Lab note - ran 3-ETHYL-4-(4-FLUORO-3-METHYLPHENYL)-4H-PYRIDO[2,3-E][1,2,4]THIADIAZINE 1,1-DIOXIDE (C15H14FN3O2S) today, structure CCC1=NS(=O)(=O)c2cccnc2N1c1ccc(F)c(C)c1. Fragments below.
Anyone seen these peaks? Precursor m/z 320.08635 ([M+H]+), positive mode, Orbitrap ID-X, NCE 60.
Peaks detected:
M/Z	rel. int.	assignment
186.05861	1.00
201.08206	0.34	C12H10FN2+
216.06941	0.09
217.07727	0.09
200.07422	0.08
181.07600	0.06	C12H9N2+
219.03863	0.05	C11H8FN2S+
199.06625	0.04	C12H8FN2+
199.03174	0.03	C11H7N2S+
240.09369	0.02	C14H11FN3+
190.06540	0.02
